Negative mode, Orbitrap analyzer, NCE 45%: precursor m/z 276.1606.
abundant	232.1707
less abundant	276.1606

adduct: [M-H]-
formula: C16H23NO3
neutral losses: CO2 (carbon dioxide) to 232.1707
smiles: CC(C)C(NC(=O)c1ccc(C(C)(C)C)cc1)C(=O)O
